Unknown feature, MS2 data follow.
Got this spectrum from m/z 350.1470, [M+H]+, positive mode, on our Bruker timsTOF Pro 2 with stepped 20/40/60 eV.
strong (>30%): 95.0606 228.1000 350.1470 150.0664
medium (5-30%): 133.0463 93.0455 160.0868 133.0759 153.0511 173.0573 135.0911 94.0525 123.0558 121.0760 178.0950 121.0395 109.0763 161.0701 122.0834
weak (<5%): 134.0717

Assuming [M+H]+, subtracting the adduct gives 350.1470 - 1.0073 = 349.1397 Da for the neutral.
Neutral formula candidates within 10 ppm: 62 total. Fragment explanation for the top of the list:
C18H18F3N3O -1.4 ppm, 100%
C13H16FN9O2 -3.9 ppm, 100%
C15H19F4N3O2 -4.6 ppm, 100%
C14H20N7O2P -5.4 ppm, 100%
Explained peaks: C18H18F3N3O ties C13H16FN9O2. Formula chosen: C18H18F3N3O (-1.4 ppm, RDBE 10).
Here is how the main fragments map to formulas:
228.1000 C12H13F3N+, loss of C6H6N2O
173.0573 C9H8F3+, loss of C9H11N3O
160.0868 C9H10N3+, loss of C9H9F3O
153.0511 C9H7F2+, loss of C9H12FN3O
150.0664 C7H8N3O+, loss of C11H11F3
123.0558 C6H7N2O+, loss of C12H12F3N
121.0395 C6H5N2O+, loss of C12H14F3N
95.0606 C5H7N2+, loss of C13H12F3NO
94.0525 C5H6N2+, loss of C13H13F3NO
Rough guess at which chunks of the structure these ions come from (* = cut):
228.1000 *N(C1CC1)C(C)c1cccc(C(F)(F)F)c1
173.0573 *C(C)c1cccc(C(F)(F)F)c1
123.0558 *C(=O)c1cnc(C)cn1
121.0395 *C(=O)c1cnc(C)cn1
The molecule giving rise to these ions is CC(c1cccc(C(F)(F)F)c1)N(C(=O)c1cnc(C)cn1)C1CC1 (C18H18F3N3O).
